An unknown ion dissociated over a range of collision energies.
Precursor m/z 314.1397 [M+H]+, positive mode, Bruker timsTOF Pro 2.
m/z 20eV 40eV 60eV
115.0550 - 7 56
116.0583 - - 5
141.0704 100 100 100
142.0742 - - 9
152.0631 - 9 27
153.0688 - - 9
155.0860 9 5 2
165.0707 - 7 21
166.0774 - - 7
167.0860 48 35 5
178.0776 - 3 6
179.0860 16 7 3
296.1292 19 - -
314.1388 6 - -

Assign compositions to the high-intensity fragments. 296.1292 C18H18NO3+; 179.0860 C14H11+; 167.0860 C13H11+; 165.0707 C13H9+; 152.0631 C12H8+; 141.0704 C11H9+. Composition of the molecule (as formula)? C18H19NO4. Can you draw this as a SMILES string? c1cccc2c(COC3CN(C(=O)CCC(=O)O)C3)cccc12.
